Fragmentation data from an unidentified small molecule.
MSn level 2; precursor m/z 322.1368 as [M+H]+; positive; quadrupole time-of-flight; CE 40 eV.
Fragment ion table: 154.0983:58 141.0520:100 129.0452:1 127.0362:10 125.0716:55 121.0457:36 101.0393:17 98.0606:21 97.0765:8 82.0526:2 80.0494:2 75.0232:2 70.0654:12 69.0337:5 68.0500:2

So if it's [M+H]+, the molecule itself is 322.1368 - 1.0073 = 321.1295 Da.
Elemental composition C16H17F2N3O2 (+2.0 ppm, RDBE 9), picked from 41 formulas within 10 ppm.
Main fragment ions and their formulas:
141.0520 C8H7F2+, loss of C8H11N3O2
127.0362 C7H5F2+, loss of C9H13N3O2
98.0606 C5H8NO+, loss of C11H10F2N2O
97.0765 C5H9N2+, loss of C11H9F2NO2
70.0654 C4H8N+, loss of C12H10F2N2O2; pyrrolinium (proline/pyrrolidine immonium)
Substructure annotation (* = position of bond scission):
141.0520 *CCc1cc(F)ccc1F
127.0362 *Cc1cc(F)ccc1F
98.0606 *C(=O)N1CCC(*)C1
70.0654 *C1CCN(*)C1
Identification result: 3-(2,5-difluorophenyl)-1-[3-(3-methyl-1,2,4-oxadiazol-5-yl)pyrrolidin-1-yl]propan-1-one (C16H17F2N3O2) with SMILES C1CC(c2nc(C)no2)CN1C(=O)CCc1cc(F)ccc1F.
